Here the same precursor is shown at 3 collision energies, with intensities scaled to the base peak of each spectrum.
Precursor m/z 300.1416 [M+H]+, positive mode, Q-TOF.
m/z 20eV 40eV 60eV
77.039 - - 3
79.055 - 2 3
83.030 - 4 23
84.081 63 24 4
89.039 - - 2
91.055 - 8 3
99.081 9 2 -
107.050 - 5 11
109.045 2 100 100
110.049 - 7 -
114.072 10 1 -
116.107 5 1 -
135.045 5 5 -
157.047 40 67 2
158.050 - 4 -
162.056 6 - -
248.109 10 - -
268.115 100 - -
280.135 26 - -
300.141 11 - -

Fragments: 280.135 C15H19FNO3+; 268.115 C14H16F2NO2+; 157.047 C8H7F2O+; 107.050 C7H7O+; 84.081 C5H10N+
Formula: C15H19F2NO3
Smiles: COCC1CCC1NC(=O)Cc1ccccc1OC(F)F
